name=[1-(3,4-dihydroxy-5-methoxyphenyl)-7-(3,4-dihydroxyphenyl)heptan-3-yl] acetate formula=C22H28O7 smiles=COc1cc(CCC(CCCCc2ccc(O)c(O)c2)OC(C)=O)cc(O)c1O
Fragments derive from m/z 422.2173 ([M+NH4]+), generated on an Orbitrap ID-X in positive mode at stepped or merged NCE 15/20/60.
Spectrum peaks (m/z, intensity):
345.170 999 C20H25O5+
153.055 808 C8H9O3+
123.044 384 C7H7O2+
205.122 105 C13H17O2+
138.031 66 C7H6O3+
163.075 59 C10H11O2+
145.065 57 C10H9O+
131.049 37 C9H7O+
